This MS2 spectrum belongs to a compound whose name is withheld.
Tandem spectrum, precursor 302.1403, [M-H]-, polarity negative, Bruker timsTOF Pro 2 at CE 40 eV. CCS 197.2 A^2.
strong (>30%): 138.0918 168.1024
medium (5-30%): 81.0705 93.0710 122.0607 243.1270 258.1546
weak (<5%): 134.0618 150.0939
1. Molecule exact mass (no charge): 303.1471
2. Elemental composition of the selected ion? C17H20NO4-
3. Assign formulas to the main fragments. 243.1270 C15H17NO2-; 168.1024 C9H14NO2-; 138.0918 C8H12NO-; 122.0607 C7H8NO-; 93.0710 C7H9-; 81.0705 C6H9-
4. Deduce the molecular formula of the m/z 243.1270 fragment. C15H17NO2-
5. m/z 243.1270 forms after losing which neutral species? C2H3O2
6. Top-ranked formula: C17H21NO4
7. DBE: 8
8. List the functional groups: carboxylic acid; amide; benzene ring
9. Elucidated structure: C(=O)(C1CC12CCOCC2)N(C)Cc1ccc(C(=O)O)cc1
10. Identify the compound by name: 4-[(N-methyl-1-{6-oxaspiro[2.5]octan-1-yl}formamido)methyl]benzoic acid
